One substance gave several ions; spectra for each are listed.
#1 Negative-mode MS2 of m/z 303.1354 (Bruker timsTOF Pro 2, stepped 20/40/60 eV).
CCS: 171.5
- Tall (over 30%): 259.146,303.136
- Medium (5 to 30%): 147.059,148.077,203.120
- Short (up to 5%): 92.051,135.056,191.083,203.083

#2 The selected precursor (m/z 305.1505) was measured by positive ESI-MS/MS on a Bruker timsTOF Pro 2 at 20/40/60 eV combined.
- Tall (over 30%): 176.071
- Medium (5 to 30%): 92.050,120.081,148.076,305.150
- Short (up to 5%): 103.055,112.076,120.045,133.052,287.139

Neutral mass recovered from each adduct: 304.1427 from 303.1354 as [M-H]-, 304.1432 from 305.1505 as [M+H]+.
{"formula": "C16H20N2O4", "fragments": "from the [M-H]- precursor, 259.146 C15H19N2O2-; 203.120 C12H15N2O-; 203.083 C11H11N2O2-; 148.077 C9H10NO-; 92.051 C6H6N-", "smiles": "C1C(C)C(C(=O)O)CN1C(=O)c1cccc(NC(=O)CC)c1"}
